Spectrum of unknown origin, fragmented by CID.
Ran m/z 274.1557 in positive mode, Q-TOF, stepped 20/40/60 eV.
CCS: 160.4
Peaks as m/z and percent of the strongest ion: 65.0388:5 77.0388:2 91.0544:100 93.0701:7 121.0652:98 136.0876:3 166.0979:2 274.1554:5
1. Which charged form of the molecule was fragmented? [M+H]+
2. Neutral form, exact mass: 273.1477
3. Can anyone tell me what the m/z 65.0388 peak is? C5H5+
4. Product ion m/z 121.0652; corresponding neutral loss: C7H11N3O
5. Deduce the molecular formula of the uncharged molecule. C15H19N3O2
6. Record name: 2-{[(2-methoxyphenyl)methyl](4-methylpyrimidin-2-yl)amino}ethan-1-ol
7. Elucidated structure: COc1ccccc1CN(CCO)c1nccc(C)n1
